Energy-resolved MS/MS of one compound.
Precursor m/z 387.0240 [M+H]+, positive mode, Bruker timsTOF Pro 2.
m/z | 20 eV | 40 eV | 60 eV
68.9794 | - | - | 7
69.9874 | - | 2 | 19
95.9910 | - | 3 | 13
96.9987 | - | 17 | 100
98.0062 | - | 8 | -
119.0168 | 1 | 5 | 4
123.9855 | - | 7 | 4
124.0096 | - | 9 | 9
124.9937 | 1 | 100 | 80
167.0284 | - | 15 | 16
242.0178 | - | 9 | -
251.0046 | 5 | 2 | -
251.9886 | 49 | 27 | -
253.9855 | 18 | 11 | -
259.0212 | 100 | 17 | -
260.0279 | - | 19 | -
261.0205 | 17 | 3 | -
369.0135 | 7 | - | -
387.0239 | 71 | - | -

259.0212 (C9H11N2O3S2+) is most intense at low collision energy but is overtaken by 96.9987 (C4H3NS+) at high collision energy.
{"fragments": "259.0212 C9H11N2O3S2+, 251.9886 C11H7ClNO2S+, 96.9987 C4H3NS+, 95.9910 C4H2NS+", "formula": "C15H15ClN2O4S2", "smiles": "O=C(NC1CCS(=O)(=O)C1)c1csc(COc2ccc(Cl)cc2)n1"}
